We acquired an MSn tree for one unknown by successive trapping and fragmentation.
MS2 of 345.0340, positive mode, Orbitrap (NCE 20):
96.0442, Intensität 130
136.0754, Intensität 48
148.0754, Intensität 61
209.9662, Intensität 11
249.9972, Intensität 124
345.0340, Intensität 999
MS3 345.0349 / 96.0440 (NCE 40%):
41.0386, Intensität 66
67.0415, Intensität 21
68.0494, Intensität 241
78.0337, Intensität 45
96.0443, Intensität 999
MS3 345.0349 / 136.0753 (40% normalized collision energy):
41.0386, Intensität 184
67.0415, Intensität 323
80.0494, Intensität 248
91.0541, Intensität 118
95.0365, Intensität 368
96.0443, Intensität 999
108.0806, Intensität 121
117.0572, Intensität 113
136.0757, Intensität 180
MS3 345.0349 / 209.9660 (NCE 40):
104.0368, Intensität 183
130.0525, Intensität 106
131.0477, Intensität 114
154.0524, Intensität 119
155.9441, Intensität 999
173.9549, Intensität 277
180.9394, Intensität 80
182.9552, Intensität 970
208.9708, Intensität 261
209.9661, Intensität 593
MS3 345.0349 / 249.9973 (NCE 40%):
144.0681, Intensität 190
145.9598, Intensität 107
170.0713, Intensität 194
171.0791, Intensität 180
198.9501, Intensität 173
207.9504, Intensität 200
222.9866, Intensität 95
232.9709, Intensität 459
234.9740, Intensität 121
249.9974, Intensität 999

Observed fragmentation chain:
C15H14BrN4O+, minus C10H8BrN3 gives C5H6NO+
C15H14BrN4O+, minus C7H4BrN3 gives C8H10NO+
C15H14BrN4O+, minus C8H9NO gives C7H5BrN3+
C15H14BrN4O+, minus C5H5NO gives C10H9BrN3+
Adduct: [M+H]+
Formula: C15H13BrN4O
Smiles: N#Cc1cc(Br)cnc1N1CC(COc2cccnc2)C1
Name: 5-bromo-2-{3-[(pyridin-3-yloxy)methyl]azetidin-1-yl}pyridine-3-carbonitrile
